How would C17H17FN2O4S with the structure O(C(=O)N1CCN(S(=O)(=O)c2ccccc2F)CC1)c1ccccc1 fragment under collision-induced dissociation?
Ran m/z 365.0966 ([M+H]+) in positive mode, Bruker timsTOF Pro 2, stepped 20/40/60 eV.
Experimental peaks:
m/e;Relative
74.0156;2
75.0233;5
95.0296;40
111.0243;5
112.0633;4
123.0359;7
127.0505;6
142.9970;3
158.9916;43
245.0757;2
271.0555;100
Ion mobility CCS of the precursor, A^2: 178.7
